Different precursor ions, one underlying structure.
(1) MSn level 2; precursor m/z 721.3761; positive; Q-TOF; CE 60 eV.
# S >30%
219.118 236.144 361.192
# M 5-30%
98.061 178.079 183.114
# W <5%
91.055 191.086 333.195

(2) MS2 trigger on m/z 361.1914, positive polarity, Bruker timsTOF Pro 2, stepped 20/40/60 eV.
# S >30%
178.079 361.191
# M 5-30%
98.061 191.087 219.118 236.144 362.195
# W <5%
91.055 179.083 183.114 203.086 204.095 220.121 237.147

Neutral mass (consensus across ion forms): 360.1844 from 721.3761 as [2M+H]+, 360.1841 from 361.1914 as [M+H]+
Question: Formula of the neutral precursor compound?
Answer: C23H24N2O2
Question: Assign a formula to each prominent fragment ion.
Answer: from the [2M+H]+ precursor, 361.192 C23H25N2O2+; 236.144 C17H18N+; 219.118 C17H15+; 183.114 C9H15N2O2+; 98.061 C5H8NO+
Question: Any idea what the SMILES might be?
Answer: C(NC(=O)C1CCCC(=O)N1)C1CC2c3ccccc3C1c1ccccc12
